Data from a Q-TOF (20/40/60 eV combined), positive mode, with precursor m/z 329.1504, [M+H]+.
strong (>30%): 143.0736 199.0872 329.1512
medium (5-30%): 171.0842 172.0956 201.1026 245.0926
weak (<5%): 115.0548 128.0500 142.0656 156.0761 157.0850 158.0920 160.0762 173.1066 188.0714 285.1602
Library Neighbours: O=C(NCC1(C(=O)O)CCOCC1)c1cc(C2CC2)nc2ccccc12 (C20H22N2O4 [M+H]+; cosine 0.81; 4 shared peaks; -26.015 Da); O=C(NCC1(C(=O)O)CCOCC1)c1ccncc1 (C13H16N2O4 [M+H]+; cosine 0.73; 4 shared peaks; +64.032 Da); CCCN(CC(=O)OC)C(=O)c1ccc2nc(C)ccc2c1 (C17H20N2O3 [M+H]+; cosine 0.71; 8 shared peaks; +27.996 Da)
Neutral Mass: 328.1423
Formula: C18H20N2O4
Precursor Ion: C18H21N2O4+
Fragments: 245.0926 C13H13N2O3+; 199.0872 C12H11N2O+; 143.0736 C10H9N+
Name: 2-[1-(2-methylquinolin-4-yl)-N-(oxan-4-yl)formamido]acetic acid
Smiles: c12ccccc1c(C(=O)N(CC(=O)O)C1CCOCC1)cc(C)n2
